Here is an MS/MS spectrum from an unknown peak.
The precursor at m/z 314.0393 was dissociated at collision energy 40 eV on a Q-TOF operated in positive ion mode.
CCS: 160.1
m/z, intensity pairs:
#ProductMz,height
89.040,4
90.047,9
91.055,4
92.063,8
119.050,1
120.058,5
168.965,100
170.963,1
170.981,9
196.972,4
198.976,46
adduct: [M+H]+
neutral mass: 313.0314
precursor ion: C13H17BrNO3+
formula: C13H16BrNO3
smiles: COc1ccc(Br)cc1CN1CCCC1C(=O)O
